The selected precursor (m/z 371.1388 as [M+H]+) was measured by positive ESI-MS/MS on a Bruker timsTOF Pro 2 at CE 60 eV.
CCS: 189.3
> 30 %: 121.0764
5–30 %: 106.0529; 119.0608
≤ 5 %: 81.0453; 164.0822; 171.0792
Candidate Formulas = C23H18N2O3 (-0.6 ppm), C18H19ClN6O (+1.7 ppm), C18H21F3N2OS (-3.1 ppm), C14H25Cl2FN4O2 (-6.3 ppm); 107 CHNOPSFCl formulas within 10 ppm
Formula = C18H19ClN6O
Fragments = 121.0764 C7H9N2+; 119.0608 C7H7N2+; 106.0529 C6H6N2+
Smiles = Cc1cc(C)n(-c2ccc(Cl)c(C(=O)NC3CCn4ccnc4C3)n2)n1
Name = 3-chloro-6-(3,5-dimethyl-1H-pyrazol-1-yl)-N-{5H,6H,7H,8H-imidazo[1,2-a]pyridin-7-yl}pyridine-2-carboxamide
